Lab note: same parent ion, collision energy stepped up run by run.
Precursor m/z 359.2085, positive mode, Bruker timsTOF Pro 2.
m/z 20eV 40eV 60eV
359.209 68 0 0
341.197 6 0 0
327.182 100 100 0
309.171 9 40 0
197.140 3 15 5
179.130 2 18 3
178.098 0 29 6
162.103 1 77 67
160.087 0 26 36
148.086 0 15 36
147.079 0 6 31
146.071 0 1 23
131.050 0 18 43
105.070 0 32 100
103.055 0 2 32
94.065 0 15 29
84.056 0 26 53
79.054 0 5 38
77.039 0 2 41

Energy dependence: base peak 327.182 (C18H23N4O2+) at low CE -> 105.070 (C8H9+) at high CE.
Anyone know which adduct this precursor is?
[M+H]+
MS2 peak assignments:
327.182 C18H23N4O2+; 309.171 C18H21N4O+; 197.140 C9H17N4O+; 179.130 C9H15N4+; 178.098 C9H12N3O+; 162.103 C9H12N3+; 160.087 C9H10N3+; 148.086 C8H10N3+
Formula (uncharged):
C19H26N4O3
SMILES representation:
C(NC(=O)Cc1cccc(COC)c1)C1CC(c2nncn2C)CC1O
